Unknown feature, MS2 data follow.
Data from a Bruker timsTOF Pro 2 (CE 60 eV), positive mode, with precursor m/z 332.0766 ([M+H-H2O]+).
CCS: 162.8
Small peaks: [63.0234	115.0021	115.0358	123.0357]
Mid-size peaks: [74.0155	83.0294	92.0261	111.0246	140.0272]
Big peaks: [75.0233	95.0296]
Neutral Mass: 349.0796
Precursor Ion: C14H16F2NO4S+
Formula: C14H17F2NO5S
Rdbe: 6
Smiles: O=C(O)C1CCCC(NS(=O)(=O)c2ccccc2OC(F)F)C1
